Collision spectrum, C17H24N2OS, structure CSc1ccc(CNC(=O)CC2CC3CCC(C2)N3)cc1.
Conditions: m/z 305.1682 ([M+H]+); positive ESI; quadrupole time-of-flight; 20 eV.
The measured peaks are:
strong (>30%): 305.1688 [C17H25N2OS+] 152.1075 [C9H14NO+]
medium (5-30%): 288.1413 [C17H22NOS+] 137.0426 [C8H9S+]
